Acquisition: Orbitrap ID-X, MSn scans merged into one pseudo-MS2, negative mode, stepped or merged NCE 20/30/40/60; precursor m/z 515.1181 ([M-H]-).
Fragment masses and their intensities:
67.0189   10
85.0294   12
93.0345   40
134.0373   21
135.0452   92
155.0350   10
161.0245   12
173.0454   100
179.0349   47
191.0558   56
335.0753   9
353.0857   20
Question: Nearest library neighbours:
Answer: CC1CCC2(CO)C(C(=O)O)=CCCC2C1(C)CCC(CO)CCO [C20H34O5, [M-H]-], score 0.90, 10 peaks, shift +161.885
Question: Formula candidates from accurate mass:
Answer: C20H18F2N10O3S (+0.3 ppm), C25H24O12 (-2.7 ppm), C13H30ClFN6O8S2 (+2.8 ppm); 285 CHNOPSFCl formulas within 5 ppm
Question: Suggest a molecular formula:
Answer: C25H24O12
Question: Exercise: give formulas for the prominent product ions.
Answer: 191.0558 C7H11O6-, 173.0454 C7H9O5-, 135.0452 C8H7O2-
Question: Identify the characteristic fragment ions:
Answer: 191.0558 = quinate; 179.0349 = caffeate
Question: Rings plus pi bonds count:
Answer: 14
Question: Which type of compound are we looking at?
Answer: Organic oxygen compounds > Organooxygen compounds > Alcohols and polyols
Question: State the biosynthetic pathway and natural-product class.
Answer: Shikimates and Phenylpropanoids > Phenylpropanoids (C6-C3) > Cinnamic acids and derivatives
Question: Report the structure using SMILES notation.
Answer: C(=O)(C=Cc1ccc(O)c(O)c1)OC1CC(O)(C(=O)O)CC(O)C1OC(=O)C=Cc1ccc(O)c(O)c1
